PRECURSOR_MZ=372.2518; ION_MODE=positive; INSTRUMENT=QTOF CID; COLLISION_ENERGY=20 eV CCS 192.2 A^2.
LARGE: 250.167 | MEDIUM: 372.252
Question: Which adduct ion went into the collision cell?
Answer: [M+H]+
Question: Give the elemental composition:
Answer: C19H29N7O
Question: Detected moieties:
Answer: amide; secondary amine; pyrrolidine; imidazole; pyrimidine
Question: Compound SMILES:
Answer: CNC(=O)c1nc(C)c(C)c(N2CCC(NCc3nc(C(C)C)c[nH]3)C2)n1
